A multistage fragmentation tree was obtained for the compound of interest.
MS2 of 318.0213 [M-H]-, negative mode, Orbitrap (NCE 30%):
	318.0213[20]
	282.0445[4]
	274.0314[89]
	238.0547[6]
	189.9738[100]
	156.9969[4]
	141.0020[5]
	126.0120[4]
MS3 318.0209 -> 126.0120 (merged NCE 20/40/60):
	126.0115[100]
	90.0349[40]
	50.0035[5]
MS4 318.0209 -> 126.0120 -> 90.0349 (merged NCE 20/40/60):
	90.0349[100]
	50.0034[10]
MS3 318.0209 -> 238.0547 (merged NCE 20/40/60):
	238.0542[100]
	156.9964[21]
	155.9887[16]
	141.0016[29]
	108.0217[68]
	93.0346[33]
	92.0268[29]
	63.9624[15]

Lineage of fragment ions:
C12H13ClNO5S- -(CHClO2)-> C11H12NO3S-
FORMULA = C12H14ClNO5S
SMILES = O=C(O)C1(O)CCCN(S(=O)(=O)c2ccccc2Cl)C1
